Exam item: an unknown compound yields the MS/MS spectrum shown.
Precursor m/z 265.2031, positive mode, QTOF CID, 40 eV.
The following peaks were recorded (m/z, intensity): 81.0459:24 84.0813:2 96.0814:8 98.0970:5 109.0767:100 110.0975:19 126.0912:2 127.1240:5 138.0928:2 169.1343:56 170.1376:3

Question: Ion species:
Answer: [M+H]+
Question: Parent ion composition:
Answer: C14H25N4O+
Question: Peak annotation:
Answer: 169.1343 C9H17N2O+, 109.0767 C6H9N2+, 81.0459 C4H5N2+
Question: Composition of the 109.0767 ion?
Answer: C6H9N2+
Question: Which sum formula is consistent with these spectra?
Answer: C14H24N4O
Question: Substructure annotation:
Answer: amide, tertiary amine, piperidine, imidazole
Question: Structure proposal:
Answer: CCn1ccnc1CN1CCCC(CNC(C)=O)C1
